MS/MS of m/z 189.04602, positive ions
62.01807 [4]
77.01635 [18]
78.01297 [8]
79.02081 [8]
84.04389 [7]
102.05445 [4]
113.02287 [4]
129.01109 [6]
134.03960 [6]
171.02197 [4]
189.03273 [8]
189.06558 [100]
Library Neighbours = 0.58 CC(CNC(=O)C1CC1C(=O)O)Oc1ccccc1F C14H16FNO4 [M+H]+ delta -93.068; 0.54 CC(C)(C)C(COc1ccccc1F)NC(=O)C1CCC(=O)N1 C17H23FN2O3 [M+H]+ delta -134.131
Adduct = [M+H-H2O]+
Neutral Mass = 206.0492
Candidate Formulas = C10H7FN2O2 (+0.7 ppm), C11H11O2P (-1.7 ppm), C7H11ClF4 (+3.7 ppm), C5H10F4N2S (-3.8 ppm), C7H8F2N2O3 (-4.8 ppm); 7 CHNOPSFCl formulas within 5 ppm
Formula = C10H7FN2O2
Instrument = Orbitrap ID-X
Collision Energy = NCE 20
